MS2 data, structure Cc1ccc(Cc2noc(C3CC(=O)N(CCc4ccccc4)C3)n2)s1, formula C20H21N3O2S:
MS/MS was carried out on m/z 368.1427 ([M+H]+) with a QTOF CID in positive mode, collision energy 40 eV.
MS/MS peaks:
77.0394	49
78.0474	21
103.0547	28
105.0707	590
111.0270	999
113.0302	67
134.0972	66
136.0220	49
153.0487	195
188.1078	75
207.0596	29
